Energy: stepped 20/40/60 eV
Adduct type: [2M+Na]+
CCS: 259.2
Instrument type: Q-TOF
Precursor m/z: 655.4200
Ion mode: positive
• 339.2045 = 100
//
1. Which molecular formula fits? C19H28N2O2
